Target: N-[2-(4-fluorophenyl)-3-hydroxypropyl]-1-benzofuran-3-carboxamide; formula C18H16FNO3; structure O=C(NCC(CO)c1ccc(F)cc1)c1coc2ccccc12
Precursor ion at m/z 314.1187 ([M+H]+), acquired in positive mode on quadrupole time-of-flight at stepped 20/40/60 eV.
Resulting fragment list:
strong (>30%): 145.0292
medium (5-30%): 89.0390 [C7H5+] 109.0455 [C7H6F+] 115.0549 135.0611 [C9H8F+] 296.1084 [C18H15FNO2+]
weak (<5%): 117.0341 133.0453 [C9H6F+] 152.0880 [C9H11FN+] 314.1192 [C18H17FNO3+]
Collision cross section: 171.3
